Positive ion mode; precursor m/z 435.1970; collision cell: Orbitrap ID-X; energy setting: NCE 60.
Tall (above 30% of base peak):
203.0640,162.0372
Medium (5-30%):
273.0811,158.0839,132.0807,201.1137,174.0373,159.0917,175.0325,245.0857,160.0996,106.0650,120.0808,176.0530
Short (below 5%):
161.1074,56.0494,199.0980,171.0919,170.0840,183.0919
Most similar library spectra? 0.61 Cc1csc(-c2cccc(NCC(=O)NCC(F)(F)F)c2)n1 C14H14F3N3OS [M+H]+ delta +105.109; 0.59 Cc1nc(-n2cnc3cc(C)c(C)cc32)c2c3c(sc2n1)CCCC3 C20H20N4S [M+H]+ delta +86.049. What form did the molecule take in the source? [M+H]+. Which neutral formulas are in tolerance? C14H26F4N6O5 (-0.8 ppm), C23H26N6OS (+1.9 ppm), C16H36Cl2N4O3S (+2.8 ppm); 87 CHNOPSFCl formulas within 5 ppm. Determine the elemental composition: C23H26N6OS. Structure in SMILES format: Cc1ccc(N2CCn3c(SCC(=O)N4CCN(c5ccccc5)CC4)nnc32)cc1.
